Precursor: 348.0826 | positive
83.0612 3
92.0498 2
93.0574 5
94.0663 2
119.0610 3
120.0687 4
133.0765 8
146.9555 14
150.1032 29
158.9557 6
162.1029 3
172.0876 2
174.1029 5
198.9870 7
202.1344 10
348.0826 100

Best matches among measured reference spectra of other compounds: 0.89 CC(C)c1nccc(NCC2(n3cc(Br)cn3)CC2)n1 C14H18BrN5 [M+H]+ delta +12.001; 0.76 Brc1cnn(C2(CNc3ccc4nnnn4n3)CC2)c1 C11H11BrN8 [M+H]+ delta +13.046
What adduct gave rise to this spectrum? [M+H]+
Neutral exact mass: 347.0746
Predicted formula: C15H18BrN5
Please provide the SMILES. Cc1cc(NCC2(n3cc(Br)cn3)CC2)nc(C2CC2)n1
Instrument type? Bruker timsTOF Pro 2
Which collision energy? stepped 20/40/60 eV
CCS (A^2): 179.6
